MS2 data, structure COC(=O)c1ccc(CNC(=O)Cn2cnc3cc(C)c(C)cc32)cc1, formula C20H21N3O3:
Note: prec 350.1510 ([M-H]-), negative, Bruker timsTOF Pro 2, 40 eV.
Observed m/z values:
S above 30% of base peak: 145.0771 [C9H9N2-]
M 5-30%: 157.0772 [C10H9N2-] 159.0923 [C10H11N2-]
CCS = 193.6
